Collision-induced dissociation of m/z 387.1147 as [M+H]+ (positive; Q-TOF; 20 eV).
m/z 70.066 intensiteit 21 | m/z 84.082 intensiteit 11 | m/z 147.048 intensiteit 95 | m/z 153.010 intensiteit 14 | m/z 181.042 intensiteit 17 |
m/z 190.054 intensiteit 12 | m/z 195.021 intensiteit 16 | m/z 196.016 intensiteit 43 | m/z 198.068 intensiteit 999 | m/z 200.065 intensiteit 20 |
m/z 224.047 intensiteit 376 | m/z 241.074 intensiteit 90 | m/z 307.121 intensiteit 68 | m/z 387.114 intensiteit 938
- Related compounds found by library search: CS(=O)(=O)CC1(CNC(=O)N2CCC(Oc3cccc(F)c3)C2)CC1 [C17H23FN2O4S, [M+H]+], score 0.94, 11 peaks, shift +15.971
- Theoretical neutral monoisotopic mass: 386.1067
- Predicted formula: C17H23ClN2O4S
- Assigned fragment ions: 307.121 C16H20ClN2O2+; 241.074 C11H14ClN2O2+; 224.047 C11H11ClNO2+; 198.068 C10H13ClNO+; 147.048 C6H11O2S+
- What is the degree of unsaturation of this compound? 7
- What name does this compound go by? 3-(2-chlorophenoxy)-N-{[1-(methanesulfonylmethyl)cyclopropyl]methyl}pyrrolidine-1-carboxamide
- Annotation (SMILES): c1(OC2CCN(C(=O)NCC3(CS(C)(=O)=O)CC3)C2)ccccc1Cl
